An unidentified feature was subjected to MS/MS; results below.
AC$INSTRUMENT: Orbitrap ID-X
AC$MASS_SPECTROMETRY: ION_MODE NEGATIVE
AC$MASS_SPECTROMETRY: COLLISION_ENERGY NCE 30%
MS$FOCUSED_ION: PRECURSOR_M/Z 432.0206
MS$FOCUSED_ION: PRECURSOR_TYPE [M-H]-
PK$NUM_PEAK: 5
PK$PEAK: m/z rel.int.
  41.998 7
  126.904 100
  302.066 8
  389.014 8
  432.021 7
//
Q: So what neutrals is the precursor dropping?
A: CHNO (isocyanic acid) to 389.014
Q: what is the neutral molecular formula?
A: C18H16IN3O2
Q: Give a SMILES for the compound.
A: COc1cccc(Nc2c(C(N)=O)cnc3c(C)cc(I)cc23)c1
